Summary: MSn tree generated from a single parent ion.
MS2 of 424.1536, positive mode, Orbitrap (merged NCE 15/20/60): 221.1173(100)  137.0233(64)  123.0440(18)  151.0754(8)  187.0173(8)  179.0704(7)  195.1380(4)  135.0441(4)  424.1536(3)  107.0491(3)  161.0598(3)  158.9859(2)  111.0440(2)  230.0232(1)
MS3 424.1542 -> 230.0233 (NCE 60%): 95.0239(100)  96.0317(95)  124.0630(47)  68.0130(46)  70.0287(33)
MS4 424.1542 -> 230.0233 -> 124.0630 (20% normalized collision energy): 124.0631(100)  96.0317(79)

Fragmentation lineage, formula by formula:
C19H26N3O6S+ -(C12H18O2)-> C7H8N3O4S+ -(CNO3S)-> C6H8N2O+
{"adduct": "[M+H]+", "formula": "C19H25N3O6S", "smiles": "CCCOc1ccc(C(=O)NS(=O)(=O)c2cnn3c2OCCC3)c(OCCC)c1"}
